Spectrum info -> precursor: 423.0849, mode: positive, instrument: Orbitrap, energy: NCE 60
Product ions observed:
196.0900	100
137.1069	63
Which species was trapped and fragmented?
[M+H]+
Provide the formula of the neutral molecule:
C18H23BrN4OS
Parent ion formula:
C18H24BrN4OS+
Interpreted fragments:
196.0900 C9H14N3S+
SMILES:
CCn1c(SCC(=O)Nc2ccc(Br)cc2)nnc1C1CCCCC1
